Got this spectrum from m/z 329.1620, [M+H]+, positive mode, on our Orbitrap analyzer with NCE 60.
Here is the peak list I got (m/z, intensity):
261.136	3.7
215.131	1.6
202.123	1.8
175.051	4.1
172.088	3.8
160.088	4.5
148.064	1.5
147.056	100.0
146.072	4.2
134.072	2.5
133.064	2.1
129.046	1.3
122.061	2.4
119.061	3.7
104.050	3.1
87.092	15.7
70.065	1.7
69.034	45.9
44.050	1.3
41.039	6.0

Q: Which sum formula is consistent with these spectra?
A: C17H20N4O3
Q: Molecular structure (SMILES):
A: C1(C(=O)N2CCN(C(=O)C3CC3)CC2)CC(=O)Nc2ncccc21
